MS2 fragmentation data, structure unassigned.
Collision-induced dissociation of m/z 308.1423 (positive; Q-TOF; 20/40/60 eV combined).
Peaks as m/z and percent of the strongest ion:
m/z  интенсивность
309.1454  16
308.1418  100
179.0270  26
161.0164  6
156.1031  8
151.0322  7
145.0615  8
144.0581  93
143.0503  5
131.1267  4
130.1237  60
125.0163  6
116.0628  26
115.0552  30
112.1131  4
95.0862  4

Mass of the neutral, [M+H]+ basis: 308.1423 - 1.0073 = 307.1350 Da
At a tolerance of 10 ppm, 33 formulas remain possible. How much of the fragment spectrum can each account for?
C17H22ClNO2 +3.6 ppm, 91%
C8H18FN9OS +3.6 ppm, 84%
C16H22NO3P +4.2 ppm, 91%
C15H18FN3O3 +5.9 ppm, 89%
Explained-intensity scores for C17H22ClNO2 and C16H22NO3P are indistinguishable; the molecular formula is C17H22ClNO2 (+3.6 ppm, RDBE 7).
Product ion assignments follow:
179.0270 C10H8ClO+, loss of C7H15NO
156.1031 C8H14NO2+, loss of C9H9Cl
151.0322 C9H8Cl+, loss of C8H15NO2
130.1237 C7H16NO+, loss of C10H7ClO
125.0163 C7H6Cl+, loss of C10H17NO2; chlorobenzyl
116.0628 C9H8+, loss of C8H15ClNO2
115.0552 C9H7+, loss of C8H16ClNO2
Everything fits O=C(C1CC1c1cccc(Cl)c1)N1CCC(CCO)CC1, a C17H22ClNO2 molecule.
No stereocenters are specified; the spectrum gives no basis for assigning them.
